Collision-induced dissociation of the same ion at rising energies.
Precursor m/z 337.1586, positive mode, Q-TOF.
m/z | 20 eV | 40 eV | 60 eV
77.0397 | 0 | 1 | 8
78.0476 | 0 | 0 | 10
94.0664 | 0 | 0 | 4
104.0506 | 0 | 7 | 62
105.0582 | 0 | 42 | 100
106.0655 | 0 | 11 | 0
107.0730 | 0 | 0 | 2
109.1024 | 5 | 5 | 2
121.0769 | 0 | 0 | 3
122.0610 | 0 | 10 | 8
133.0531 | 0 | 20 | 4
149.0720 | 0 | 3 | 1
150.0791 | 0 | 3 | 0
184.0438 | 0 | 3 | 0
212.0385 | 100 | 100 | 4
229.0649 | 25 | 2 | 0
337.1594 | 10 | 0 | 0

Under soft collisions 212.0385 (C9H10NO3S+) leads; under hard collisions 105.0582 (C7H7N+) leads.
1. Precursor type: [M+H]+
2. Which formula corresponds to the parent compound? C17H24N2O3S
3. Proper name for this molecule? 3-methanesulfonamido-4-methyl-N-{spiro[2.5]octan-1-yl}benzamide
4. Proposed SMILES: Cc1ccc(C(=O)NC2CC23CCCCC3)cc1NS(C)(=O)=O
